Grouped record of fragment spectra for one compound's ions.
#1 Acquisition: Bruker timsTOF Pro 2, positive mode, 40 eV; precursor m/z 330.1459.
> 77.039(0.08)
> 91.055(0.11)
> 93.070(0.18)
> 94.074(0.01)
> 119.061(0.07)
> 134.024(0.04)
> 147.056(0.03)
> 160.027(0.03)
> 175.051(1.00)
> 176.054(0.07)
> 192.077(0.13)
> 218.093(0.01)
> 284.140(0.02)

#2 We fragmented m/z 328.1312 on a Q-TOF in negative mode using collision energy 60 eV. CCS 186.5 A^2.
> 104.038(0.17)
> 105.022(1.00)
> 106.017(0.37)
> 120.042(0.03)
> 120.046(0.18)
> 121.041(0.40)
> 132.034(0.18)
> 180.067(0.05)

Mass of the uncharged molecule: 329.1386 from 330.1459 as [M+H]+; 329.1385 from 328.1312 as [M-H]-.
1. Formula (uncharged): C17H19N3O4
2. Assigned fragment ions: from the [M+H]+ precursor, 192.077 C9H10N3O2+; 175.051 C9H7N2O2+; 93.070 C7H9+; 91.055 C7H7+; 77.039 C6H5+
3. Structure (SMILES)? Cn1cc(-c2ccoc2C(=O)NC2CC3CC(C(=O)O)CC32)cn1
